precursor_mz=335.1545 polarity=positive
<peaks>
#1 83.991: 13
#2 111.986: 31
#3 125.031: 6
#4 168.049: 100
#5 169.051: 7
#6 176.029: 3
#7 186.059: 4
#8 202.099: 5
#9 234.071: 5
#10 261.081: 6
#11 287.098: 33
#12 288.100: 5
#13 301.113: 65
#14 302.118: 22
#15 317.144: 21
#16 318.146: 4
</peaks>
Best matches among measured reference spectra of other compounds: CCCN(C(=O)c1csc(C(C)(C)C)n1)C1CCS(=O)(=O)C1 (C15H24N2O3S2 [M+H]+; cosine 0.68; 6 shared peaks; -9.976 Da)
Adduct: [M+H]+
State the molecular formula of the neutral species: C16H22N4O2S
Which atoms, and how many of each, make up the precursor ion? C16H23N4O2S+
Which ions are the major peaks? 317.144 C16H21N4OS+; 301.113 C15H17N4OS+; 287.098 C14H15N4OS+; 168.049 C8H10NOS+; 111.986 C4H2NOS+
Top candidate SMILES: CC(C)(C)c1nc(C(=O)Nc2cc(C3CCOCC3)[nH]n2)cs1
Instrument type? Bruker timsTOF Pro 2
Collision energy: 60 eV
CCS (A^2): 188.1
